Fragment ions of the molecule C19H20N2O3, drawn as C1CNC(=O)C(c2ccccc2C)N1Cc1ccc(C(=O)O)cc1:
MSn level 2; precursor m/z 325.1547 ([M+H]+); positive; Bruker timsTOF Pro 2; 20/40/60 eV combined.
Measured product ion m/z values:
297.1606 (100), 135.0446 (74), 107.0497 (50), 254.1182 (27), 105.0703 (26), 325.1548 (23), 193.0977 (11), 77.0395 (9), 103.0548 (5), 99.0557 (5), 307.1445 (4), 79.0549 (4)
